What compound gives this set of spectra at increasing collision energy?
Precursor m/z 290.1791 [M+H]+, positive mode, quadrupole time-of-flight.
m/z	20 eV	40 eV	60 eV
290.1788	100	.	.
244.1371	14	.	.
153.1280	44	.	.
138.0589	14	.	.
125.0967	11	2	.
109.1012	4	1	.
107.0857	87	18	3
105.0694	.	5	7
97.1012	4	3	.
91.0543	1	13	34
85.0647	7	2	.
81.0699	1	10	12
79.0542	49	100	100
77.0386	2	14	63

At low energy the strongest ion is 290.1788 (C14H28NO3S+), but at high energy 79.0542 (C6H7+) outgrows it.
Fragments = 244.1371 C12H22NO2S+; 153.1280 C10H17O+; 138.0589 C4H12NO2S+; 125.0967 C8H13O+; 107.0857 C8H11+; 91.0543 C7H7+; 81.0699 C6H9+; 79.0542 C6H7+
Formula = C14H27NO3S
Smiles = C1CCCC12C(OCC)CC2N(C)CCS(C)(=O)=O
